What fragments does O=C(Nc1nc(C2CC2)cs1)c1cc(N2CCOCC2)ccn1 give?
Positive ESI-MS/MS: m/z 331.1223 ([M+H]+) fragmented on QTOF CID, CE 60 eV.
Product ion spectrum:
78.0351:110 79.0555:75 80.0505:190 91.0301:149 92.0505:298 93.0458:141 94.0657:88 106.0533:83 106.0660:125 107.0610:120 119.0615:216 133.0769:177 135.0570:71 135.0922:169 137.0722:216 163.0878:999
CCS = 182.2
